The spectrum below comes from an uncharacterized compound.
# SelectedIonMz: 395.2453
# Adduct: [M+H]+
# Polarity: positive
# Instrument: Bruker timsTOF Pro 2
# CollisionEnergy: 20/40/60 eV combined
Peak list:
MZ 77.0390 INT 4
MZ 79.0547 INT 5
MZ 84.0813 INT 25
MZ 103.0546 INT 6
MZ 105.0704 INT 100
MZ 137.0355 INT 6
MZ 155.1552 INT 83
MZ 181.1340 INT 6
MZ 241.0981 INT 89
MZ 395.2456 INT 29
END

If [M+H]+ is correct, the neutral compound is 395.2453 - 1.0073 = 394.2380 Da.
We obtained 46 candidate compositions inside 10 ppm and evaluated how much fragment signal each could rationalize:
C16H30N10S +1.2 ppm, 98%
C23H30N4O2 +2.9 ppm, 100%
C13H28F2N10O2 +3.9 ppm, 97%
C18H31ClN8 +5.1 ppm, 100%
C16H27FN10O +6.8 ppm, 98%
Tie-break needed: C23H30N4O2 = C18H31ClN8 on fragment coverage. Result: C23H30N4O2 (+2.9 ppm, RDBE 11).
Fragment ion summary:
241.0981 C14H13N2O2+, loss of C9H18N2
181.1340 C10H17N2O+, loss of C13H14N2O
155.1552 C9H19N2+, loss of C14H12N2O2
137.0355 C6H5N2O2+, loss of C17H26N2
105.0704 C8H9+, loss of C15H22N4O2
103.0546 C8H7+, loss of C15H24N4O2
84.0813 C5H10N+, loss of C18H21N3O2
Our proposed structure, O=C(Nc1ccc(OCCc2ccccc2)nc1)N1CCC(CN2CCCC2)C1, matches the formula C23H30N4O2.
